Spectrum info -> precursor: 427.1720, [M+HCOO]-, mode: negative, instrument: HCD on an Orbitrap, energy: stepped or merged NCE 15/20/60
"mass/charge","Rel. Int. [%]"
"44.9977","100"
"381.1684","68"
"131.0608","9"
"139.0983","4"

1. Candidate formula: C19H22N6O3
2. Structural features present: amide, pyridine, pyrrolidine, imidazole, pyrimidine
3. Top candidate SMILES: Cn1c(N2CCC(NC(=O)Cc3cn4ccccc4n3)C2)cc(=O)n(C)c1=O
